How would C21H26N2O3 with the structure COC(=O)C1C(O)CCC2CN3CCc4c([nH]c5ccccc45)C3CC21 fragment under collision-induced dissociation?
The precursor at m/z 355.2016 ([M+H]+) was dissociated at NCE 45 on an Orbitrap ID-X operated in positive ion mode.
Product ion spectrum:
over 30%: m/z 144.0807
5 to 30%: m/z 158.0964 192.1019 194.1176 212.1283 224.1283 355.2014
up to 5%: m/z 117.0698 130.0651 134.0964 180.1019 337.1908
